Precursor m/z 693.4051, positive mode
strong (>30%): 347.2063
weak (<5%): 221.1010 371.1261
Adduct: [2M+H]+
Neutral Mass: 346.1980
Formula: C16H25F3N4O
Precursor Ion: C32H51F6N8O2+
Smiles: CCCCC(CC)C(=O)NCc1nnc2n1CCC(C(F)(F)F)C2
Instrument: Bruker timsTOF Pro 2
Collision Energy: 20 eV
Ccs: 247.7
